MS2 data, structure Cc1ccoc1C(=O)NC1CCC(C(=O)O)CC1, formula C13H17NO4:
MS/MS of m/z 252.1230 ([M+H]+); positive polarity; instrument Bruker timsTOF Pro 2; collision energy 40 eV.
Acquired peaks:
major (> 30 %):
109.029 [C6H5O2+]
moderate (5–30 %):
81.071 [C6H9+]	79.055 [C6H7+]	126.056 [C6H8NO2+]
minor (≤ 5 %):
81.034 [C5H5O+]
